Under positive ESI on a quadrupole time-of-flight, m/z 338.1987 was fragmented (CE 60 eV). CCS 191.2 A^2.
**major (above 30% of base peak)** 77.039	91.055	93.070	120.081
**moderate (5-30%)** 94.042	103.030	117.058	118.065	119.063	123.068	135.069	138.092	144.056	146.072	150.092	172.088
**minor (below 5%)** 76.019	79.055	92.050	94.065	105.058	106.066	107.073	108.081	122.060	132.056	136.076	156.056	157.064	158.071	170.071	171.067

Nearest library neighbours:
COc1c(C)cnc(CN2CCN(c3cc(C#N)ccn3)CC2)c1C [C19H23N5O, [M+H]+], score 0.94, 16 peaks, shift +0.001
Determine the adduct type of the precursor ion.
[M+H]+
Determine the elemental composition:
C19H23N5O
Annotation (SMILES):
COc1c(C)cnc(CN2CCN(c3ccc(C#N)cn3)CC2)c1C
